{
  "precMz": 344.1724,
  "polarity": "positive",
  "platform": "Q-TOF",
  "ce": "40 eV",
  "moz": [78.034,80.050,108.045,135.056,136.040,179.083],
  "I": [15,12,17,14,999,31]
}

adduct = [M+H]+
formula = C17H21N5O3
groups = amide, pyridine, piperazine, pyrimidine
smiles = CCOc1ccnc(N2CCN(C(=O)c3cccn(C)c3=O)CC2)n1
